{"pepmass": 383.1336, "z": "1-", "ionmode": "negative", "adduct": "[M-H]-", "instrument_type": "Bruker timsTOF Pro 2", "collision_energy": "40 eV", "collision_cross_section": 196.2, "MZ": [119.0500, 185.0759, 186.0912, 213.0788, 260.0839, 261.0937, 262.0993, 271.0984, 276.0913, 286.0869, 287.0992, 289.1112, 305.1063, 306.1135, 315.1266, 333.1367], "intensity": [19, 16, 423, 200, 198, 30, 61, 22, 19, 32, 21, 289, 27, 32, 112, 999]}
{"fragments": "333.1367 C19H17N4O2-; 186.0912 C12H12NO-", "formula": "C20H18F2N4O2", "name": "4-(2,2-difluorocyclopropoxy)-N-[2-(3-ethyl-1H-1,2,4-triazol-5-yl)phenyl]benzamide", "smiles": "CCc1n[nH]c(-c2ccccc2NC(=O)c2ccc(OC3CC3(F)F)cc2)n1"}
